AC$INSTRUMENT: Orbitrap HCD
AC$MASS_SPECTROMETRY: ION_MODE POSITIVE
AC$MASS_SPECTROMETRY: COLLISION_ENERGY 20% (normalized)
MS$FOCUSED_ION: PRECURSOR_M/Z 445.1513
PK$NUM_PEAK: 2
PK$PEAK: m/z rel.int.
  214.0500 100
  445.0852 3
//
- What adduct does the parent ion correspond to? [M+H]+
- Formula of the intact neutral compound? C24H20N4O5
- Suggested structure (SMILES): CCCN1C(=O)COc2ccc(-c3noc(-c4cccc(NC(=O)c5ccco5)c4)n3)cc21
- Annotated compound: N-{3-[3-(3-OXO-4-PROPYL-3,4-DIHYDRO-2H-1,4-BENZOXAZIN-6-YL)-1,2,4-OXADIAZOL-5-YL]PHENYL}FURAN-2-CARBOXAMIDE
